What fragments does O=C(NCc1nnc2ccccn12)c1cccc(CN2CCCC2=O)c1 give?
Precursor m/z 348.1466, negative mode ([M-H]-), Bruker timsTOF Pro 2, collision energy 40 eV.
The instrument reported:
dominant [30-100%] at m/z 118.041 [C6H4N3-].
intermediate [5-30%] at m/z 91.030 173.047 [C8H5N4O-].
minor [0-5%] at m/z 348.146 [C19H18N5O2-].
Collision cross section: 194.4
